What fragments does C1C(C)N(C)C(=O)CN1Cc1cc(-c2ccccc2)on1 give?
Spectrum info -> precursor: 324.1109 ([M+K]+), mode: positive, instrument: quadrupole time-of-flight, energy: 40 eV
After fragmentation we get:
**HIGH (30-100%)** 72.045 [C3H6NO+] 182.001 [C9H5KNO+] 196.016 [C10H7KNO+] 208.016 [C11H7KNO+] 236.047 [C13H11KNO+] 251.021 [C12H8KN2O2+] 279.052 [C14H12KN2O2+]
**MID (5-30%)** 237.044 [C12H10KN2O+]
Collision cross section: 161.7
